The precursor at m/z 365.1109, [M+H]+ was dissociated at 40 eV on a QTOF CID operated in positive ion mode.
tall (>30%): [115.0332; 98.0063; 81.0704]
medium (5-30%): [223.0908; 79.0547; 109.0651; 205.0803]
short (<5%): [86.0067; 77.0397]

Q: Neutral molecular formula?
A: C16H20N4O2S2
Q: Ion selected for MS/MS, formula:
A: C16H21N4O2S2+
Q: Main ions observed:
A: 223.0908 C11H15N2OS+, 115.0332 C4H7N2S+, 98.0063 C4H4NS+, 81.0704 C6H9+, 79.0547 C6H7+
Q: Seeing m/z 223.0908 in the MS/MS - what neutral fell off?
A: C5H6N2OS
Q: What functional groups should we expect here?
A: amide; thiazole
Q: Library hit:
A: (1r,4r)-N1,N4-bis[(1,3-thiazol-2-yl)methyl]cyclohexane-1,4-dicarboxamide
Q: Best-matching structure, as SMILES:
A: O=C(NCc1nccs1)C1CCC(C(=O)NCc2nccs2)CC1
